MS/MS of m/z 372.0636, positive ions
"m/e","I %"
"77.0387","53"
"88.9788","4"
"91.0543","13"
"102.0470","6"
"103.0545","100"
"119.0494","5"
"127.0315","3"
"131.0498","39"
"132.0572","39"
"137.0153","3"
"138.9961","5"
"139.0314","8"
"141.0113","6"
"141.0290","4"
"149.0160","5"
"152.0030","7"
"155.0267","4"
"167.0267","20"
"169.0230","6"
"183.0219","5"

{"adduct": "[M+H]+", "neutral_mass": "371.0570", "candidate_formulas": "C14H17ClF3NO3S (-1.8 ppm), C11H18ClF4NO4S (-4.8 ppm), C9H13F3N7O2PS (+6.0 ppm); 153 CHNOPSFCl formulas within 10 ppm", "formula": "C14H17ClF3NO3S", "groups": "sulfonamide; benzene ring; trifluoromethyl; aryl chloride", "smiles": "CCC(CC(F)(F)F)NS(=O)(=O)c1cc(Cl)c2c(c1)CC(C)O2", "instrument": "Bruker timsTOF Pro 2", "collision_energy": "60 eV", "ccs": "175.4"}
